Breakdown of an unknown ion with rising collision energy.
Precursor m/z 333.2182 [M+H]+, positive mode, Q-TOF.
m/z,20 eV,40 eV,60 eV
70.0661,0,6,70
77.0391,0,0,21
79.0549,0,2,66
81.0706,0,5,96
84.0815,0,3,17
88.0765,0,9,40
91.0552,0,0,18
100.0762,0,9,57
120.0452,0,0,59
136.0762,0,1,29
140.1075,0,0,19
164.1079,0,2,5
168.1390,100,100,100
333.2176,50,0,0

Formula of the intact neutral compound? C19H28N2O3. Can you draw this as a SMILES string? CCOc1ccccc1NC(=O)C(C)N1CCOCC2(CCC2)C1.
